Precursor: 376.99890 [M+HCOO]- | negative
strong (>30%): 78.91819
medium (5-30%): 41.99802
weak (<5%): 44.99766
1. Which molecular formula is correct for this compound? C11H13BrN2O5
2. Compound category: Pyrimidine nucleosides / Pyrimidine 2-deoxyribonucleosides
3. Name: Brivudine
4. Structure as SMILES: O=c1[nH]c(=O)n(C2CC(O)C(CO)O2)cc1C=CBr
5. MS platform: Orbitrap ID-X
6. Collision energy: 60% (normalized)
